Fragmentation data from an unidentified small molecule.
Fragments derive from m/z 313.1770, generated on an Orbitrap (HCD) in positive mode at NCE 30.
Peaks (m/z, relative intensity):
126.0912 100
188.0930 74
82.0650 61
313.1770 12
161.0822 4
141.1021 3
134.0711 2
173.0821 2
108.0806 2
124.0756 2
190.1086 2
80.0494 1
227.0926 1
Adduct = [M+H]+
Neutral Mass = 312.1699
Formula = C16H20N6O
Groups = secondary amine, pyrrolidine, pyrazole, pyrimidine
Smiles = Cc1cc(C)n2ncc(-c3noc(CCC4CCNC4)n3)c2n1
